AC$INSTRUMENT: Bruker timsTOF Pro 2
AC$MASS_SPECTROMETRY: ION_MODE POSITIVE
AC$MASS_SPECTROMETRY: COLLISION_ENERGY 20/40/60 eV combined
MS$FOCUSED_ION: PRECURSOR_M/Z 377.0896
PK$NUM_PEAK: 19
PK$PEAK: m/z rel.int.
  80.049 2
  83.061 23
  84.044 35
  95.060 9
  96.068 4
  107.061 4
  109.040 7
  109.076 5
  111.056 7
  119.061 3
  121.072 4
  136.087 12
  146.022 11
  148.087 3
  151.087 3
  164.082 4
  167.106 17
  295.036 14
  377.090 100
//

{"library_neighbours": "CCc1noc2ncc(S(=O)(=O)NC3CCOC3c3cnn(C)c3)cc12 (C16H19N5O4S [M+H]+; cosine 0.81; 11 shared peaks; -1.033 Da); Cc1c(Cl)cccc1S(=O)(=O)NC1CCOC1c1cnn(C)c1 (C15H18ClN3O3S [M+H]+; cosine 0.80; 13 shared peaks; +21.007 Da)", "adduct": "[M+H]+", "neutral_mass": "376.0817", "candidate_formulas": "C14H15F3N4O3S (+1.7 ppm), C11H14ClFN8O4 (+3.4 ppm), C24H12N2O3 (-6.6 ppm); 166 CHNOPSFCl formulas within 10 ppm", "formula": "C14H15F3N4O3S", "fragments": "295.036 C10H10F3N2O3S+; 146.022 C6H3F3N+; 136.087 C7H10N3+; 84.044 C4H6NO+; 83.061 C4H7N2+", "name": "N-[(2R,3S)-2-(1-methyl-1H-pyrazol-4-yl)oxolan-3-yl]-6-(trifluoromethyl)pyridine-3-sulfonamide", "smiles": "Cn1cc(C2OCCC2NS(=O)(=O)c2ccc(C(F)(F)F)nc2)cn1"}
